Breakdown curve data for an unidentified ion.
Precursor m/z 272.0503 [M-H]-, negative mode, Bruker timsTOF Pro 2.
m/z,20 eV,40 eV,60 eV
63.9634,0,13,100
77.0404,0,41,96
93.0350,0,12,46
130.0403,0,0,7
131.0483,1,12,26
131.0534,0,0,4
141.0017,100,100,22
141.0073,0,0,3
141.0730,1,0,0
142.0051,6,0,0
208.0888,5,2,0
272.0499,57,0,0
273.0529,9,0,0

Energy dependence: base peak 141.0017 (C6H5O2S-) at low CE -> 63.9634 (O2S-) at high CE.
{"formula": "C13H11N3O2S", "smiles": "O=S(=O)(Nc1cccc2[nH]cnc12)c1ccccc1", "name": "N-(1H-1,3-benzodiazol-4-yl)benzenesulfonamide"}
